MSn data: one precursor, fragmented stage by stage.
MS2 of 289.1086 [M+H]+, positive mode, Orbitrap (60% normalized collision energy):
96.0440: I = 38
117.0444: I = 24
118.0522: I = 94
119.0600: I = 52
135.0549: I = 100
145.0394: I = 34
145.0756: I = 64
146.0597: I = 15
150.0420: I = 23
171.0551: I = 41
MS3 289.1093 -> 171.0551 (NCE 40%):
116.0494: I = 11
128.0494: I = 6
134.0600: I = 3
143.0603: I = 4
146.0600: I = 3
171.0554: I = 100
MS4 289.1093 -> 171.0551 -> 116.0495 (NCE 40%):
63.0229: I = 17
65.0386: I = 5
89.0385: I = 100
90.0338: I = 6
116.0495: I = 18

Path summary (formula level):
C17H13N4O+ -(C7H6N2)-> C10H7N2O+ -(C2HNO)-> C8H6N+
What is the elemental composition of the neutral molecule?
C17H12N4O
Propose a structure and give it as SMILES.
O=C(Nc1cnc2ccccc2c1)c1ccc2nccn2c1
